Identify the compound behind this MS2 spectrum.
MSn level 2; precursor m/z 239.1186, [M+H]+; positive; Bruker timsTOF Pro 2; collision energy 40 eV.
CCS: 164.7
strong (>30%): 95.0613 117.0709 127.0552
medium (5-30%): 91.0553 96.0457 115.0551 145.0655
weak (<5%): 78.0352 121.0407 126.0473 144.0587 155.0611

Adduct [M+H]+ -> M = 239.1186 - 1.0073 = 238.1113 Da
Within 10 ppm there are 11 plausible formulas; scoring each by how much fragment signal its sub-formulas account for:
C12H15FN2O2 -1.8 ppm, 68%
C15H14N2O +3.0 ppm, 100%
C8H11FN8 +9.5 ppm, 97%
m/z 121.0407 unexplained by C8H11FN8; explained by C15H14N2O as C6H5N2O+.
Taking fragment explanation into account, C15H14N2O ranks highest (+3.0 ppm; RDBE 10).
Here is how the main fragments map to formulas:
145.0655 C10H9O+, loss of C5H6N2
127.0552 C10H7+, loss of C5H8N2O
117.0709 C9H9+, loss of C6H6N2O
115.0551 C9H7+, loss of C6H8N2O
95.0613 C5H7N2+, loss of C10H8O
91.0553 C7H7+, loss of C8H8N2O; benzyl/tropylium
78.0352 C5H4N+, loss of C10H11NO
Substructures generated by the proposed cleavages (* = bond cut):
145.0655 *C(=O)C1CC1c1ccccc1
117.0709 *C1CC1c1ccccc1
115.0551 *C1CC1c1ccccc1
95.0613 *Nc1ccncc1
Pretty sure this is O=C(Nc1ccncc1)C1CC1c1ccccc1 - formula checks out as C15H14N2O.
